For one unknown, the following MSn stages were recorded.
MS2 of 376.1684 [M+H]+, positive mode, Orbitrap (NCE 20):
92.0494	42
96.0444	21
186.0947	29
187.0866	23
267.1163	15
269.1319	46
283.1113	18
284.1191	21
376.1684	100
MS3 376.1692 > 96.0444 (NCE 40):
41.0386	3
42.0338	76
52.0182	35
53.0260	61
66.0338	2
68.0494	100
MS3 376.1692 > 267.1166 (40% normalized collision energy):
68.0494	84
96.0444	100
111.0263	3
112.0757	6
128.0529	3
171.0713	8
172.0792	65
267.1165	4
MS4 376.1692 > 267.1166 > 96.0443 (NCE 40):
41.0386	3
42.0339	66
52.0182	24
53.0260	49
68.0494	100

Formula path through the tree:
C19H26N3O3S+ -(C14H20N2O2S)-> C5H6NO+
C19H26N3O3S+ -(C6H7NO)-> C13H19N2O2S+ -(C8H13NOS)-> C5H6NO+
1. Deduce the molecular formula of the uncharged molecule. C19H25N3O3S
2. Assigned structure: c1(CN2CCOC3(CCS(=O)(=Nc4ccccc4)CC3)C2)conc1C
